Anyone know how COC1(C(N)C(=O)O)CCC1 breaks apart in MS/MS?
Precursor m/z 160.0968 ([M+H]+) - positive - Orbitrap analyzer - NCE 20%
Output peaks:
MZ = [55.054, 67.054, 82.065, 83.049, 84.080, 100.039, 107.000, 110.060, 111.044, 114.091, 128.070, 160.096]
intensity = [62, 107, 999, 47, 61, 104, 41, 55, 74, 60, 492, 40]
